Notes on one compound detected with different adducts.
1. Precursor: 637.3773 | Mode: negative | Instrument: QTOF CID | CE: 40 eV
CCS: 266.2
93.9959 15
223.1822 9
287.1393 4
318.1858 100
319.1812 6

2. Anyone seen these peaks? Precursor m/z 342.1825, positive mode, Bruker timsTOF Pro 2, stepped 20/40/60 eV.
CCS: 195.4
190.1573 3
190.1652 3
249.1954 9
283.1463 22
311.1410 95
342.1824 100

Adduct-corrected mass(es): 319.1923 from 637.3773 as [2M-H]-, 319.1933 from 342.1825 as [M+Na]+.
Question: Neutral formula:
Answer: C14H29N3O3S
Question: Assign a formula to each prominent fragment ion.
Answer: from the [2M-H]- precursor, 318.1858 C14H28N3O3S-, 223.1822 C13H23N2O-, 93.9959 CH4NO2S-
Question: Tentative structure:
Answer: CCC(C)(C)C1CCC(NC(=O)CNS(=O)(=O)NC)CC1
Question: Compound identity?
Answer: N-[4-(2-methylbutan-2-yl)cyclohexyl]-2-[(methylsulfamoyl)amino]acetamide
